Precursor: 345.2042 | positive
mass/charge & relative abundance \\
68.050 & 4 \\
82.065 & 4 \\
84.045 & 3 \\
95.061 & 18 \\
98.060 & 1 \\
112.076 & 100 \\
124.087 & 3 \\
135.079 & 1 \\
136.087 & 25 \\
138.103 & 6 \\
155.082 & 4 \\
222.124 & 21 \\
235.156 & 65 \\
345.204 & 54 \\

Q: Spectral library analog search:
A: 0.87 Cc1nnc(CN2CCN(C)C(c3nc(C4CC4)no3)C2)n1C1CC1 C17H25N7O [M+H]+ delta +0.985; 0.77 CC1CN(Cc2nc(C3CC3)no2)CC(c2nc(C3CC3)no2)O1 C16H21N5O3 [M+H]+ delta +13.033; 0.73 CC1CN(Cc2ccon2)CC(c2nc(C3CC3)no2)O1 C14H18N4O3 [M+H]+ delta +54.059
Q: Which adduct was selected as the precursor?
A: [M+H]+
Q: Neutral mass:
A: 344.1961
Q: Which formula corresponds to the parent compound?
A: C17H24N6O2
Q: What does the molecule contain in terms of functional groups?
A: tertiary amine, morpholine
Q: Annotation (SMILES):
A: CC1OCCN(Cc2nnc(C3CC3)n2C)C1c1nc(C2CC2)no1
Q: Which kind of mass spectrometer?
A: Bruker timsTOF Pro 2
Q: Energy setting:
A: 20/40/60 eV combined
Q: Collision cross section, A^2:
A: 179.1
